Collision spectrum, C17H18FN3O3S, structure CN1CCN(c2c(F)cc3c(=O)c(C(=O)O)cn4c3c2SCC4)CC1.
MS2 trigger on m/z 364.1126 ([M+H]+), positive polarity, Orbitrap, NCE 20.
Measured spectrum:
263.0641	7
320.1223	100 (C16H19FN3OS+)
364.1118	70 (C17H19FN3O3S+)
